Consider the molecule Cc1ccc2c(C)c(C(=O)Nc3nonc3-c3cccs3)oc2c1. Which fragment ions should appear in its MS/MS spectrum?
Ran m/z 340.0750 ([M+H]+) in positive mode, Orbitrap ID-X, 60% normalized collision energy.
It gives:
173.0597 100 C11H9O2+
172.0757 7 C11H10NO+
145.0645 3 C10H9O+
119.0852 10 C9H11+
117.0696 27 C9H9+
115.0539 15 C9H7+
111.9975 4
110.9896 5
110.0056 3
91.0539 8
